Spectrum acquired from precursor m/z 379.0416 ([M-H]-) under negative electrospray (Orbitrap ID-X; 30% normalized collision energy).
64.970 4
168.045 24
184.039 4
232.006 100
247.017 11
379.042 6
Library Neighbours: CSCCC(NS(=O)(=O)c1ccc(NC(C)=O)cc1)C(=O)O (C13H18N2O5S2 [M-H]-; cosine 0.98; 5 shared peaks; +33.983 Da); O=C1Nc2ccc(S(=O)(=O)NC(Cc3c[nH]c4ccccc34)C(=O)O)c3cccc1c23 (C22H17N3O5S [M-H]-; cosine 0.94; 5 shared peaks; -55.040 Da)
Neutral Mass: 380.0501
Candidate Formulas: C12H20F3O4PS2 (-1.0 ppm), C14H7F3N6O4 (+2.1 ppm), C16H16N2O5S2 (-3.1 ppm), C18H10FN4O3P (+3.7 ppm); 96 CHNOPSFCl formulas within 5 ppm
Formula: C16H16N2O5S2
Smiles: C(CSC)C(NS(=O)(=O)c1ccc2c3c(cccc13)C(=O)N2)C(=O)O
